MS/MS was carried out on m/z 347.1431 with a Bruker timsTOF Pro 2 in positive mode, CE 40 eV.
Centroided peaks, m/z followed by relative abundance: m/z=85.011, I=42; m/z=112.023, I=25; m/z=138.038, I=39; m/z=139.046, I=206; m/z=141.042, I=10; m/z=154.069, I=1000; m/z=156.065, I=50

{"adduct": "[M+H]+", "formula": "C18H22N2O3S", "rdbe": "9", "groups": "carboxylic acid; amide; benzene ring; thiazole", "smiles": "CC(C)c1nc(C(C)NC(=O)CCc2ccc(C(=O)O)cc2)cs1"}
